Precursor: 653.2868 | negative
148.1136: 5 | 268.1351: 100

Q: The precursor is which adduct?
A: [2M-H]-
Q: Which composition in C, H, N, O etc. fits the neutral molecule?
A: C19H21NO4
Q: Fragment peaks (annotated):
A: 268.1351 C17H18NO2-, 148.1136 C10H14N-
Q: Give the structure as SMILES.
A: CCN(C(=O)c1ccc(OCC(=O)O)cc1)c1cc(C)cc(C)c1
Q: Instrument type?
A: Bruker timsTOF Pro 2
Q: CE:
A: 60 eV
Q: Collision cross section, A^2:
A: 247.1
